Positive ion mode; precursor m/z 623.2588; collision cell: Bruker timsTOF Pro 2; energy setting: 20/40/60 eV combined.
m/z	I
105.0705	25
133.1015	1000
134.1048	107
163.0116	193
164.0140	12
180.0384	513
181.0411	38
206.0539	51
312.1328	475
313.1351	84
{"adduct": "[2M+H]+", "formula": "C15H16F3N3O", "fragments": "206.0539 C7H7F3N3O+; 180.0384 C5H5F3N3O+; 163.0116 C5H2F3N2O+; 133.1015 C10H13+", "smiles": "Cc1cccc(C(C)NC(=O)c2nc[nH]c2C(F)(F)F)c1C"}
